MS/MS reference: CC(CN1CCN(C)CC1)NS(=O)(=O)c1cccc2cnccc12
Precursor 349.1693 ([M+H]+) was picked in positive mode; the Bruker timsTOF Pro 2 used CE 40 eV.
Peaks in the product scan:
98.0976 (48, C6H12N+), 113.1083 (23, C6H13N2+), 128.0503 (100, C9H6N+), 141.1394 (87, C8H17N2+), 192.0122 (32, C9H6NO2S+), 249.0701 (26, C12H13N2O2S+), 349.1700 (25, C17H25N4O2S+)
